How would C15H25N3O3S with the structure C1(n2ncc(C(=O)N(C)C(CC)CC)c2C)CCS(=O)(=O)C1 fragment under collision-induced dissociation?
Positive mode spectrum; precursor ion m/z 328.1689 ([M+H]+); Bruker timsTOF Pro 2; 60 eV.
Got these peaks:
(71.050,4)
(82.029,10)
(83.060,17) [C4H7N2+]
(109.040,100) [C5H5N2O+]
(119.017,41) [C4H7O2S+]
(122.072,10) [C6H8N3+]
(135.055,5) [C7H7N2O+]
(140.082,5) [C6H10N3O+]
CCS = 181.1
